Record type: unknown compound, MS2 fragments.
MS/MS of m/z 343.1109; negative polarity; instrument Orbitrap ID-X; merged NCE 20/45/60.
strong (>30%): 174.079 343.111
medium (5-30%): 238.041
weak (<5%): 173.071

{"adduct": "[M-H]-", "precursor_ion": "C18H19N2O3S-", "formula": "C18H20N2O3S", "groups": "lactam, aniline nitrogen, sulfonamide, benzene ring", "smiles": "Cc1cccc(CS(=O)(=O)Nc2ccc3c(c2)CCC(=O)N3C)c1"}
